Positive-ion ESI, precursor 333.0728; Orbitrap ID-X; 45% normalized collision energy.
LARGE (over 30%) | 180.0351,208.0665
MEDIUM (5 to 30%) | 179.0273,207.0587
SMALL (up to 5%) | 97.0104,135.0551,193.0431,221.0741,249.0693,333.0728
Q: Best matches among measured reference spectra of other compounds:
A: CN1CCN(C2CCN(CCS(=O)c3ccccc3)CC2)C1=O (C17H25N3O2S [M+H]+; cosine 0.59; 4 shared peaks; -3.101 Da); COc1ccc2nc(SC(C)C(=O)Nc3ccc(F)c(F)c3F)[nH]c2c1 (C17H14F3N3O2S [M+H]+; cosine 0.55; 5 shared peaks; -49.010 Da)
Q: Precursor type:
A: [M+H]+
Q: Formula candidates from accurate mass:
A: C16H16N2O2S2 (+0.6 ppm), C8H18ClN4O6P (+0.8 ppm), C11H19F2O5PS (-1.1 ppm), C10H9N10O2P (+2.3 ppm); 50 CHNOPSFCl formulas within 5 ppm
Q: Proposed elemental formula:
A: C16H16N2O2S2
Q: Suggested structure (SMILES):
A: CCOc1ccc2c(c1)nc(SCC(=O)c1cccs1)n2C
